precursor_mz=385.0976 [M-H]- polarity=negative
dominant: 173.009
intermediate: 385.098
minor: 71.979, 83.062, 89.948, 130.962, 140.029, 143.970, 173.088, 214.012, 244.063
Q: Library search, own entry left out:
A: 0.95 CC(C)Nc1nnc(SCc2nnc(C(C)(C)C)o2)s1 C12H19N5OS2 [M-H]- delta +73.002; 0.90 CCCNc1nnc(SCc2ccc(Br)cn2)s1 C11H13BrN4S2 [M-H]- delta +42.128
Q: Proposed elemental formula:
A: C16H20F2N4OS2
Q: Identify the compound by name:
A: N-[1-(3,4-difluorophenyl)ethyl]-N-methyl-2-{[5-(propylamino)-1,3,4-thiadiazol-2-yl]sulfanyl}acetamide
Q: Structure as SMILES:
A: CCCNc1nnc(SCC(=O)N(C)C(C)c2ccc(F)c(F)c2)s1
Q: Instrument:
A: Bruker timsTOF Pro 2
Q: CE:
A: stepped 20/40/60 eV
Q: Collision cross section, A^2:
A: 186.1
